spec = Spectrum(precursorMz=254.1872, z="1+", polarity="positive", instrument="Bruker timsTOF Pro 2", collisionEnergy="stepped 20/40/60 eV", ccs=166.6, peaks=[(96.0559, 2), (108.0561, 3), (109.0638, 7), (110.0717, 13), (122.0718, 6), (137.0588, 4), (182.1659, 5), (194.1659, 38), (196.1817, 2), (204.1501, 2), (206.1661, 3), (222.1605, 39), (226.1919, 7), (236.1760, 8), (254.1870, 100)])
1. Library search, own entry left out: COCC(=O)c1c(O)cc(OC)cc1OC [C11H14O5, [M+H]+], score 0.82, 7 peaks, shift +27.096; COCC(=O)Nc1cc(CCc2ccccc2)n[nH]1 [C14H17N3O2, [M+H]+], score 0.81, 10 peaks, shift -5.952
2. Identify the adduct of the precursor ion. [M+H]+
3. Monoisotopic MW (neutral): 253.1790
4. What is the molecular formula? C13H23N3O2
5. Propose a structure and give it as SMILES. c1c(CC(C)C(C)(C)C)n[nH]c1NC(=O)COC
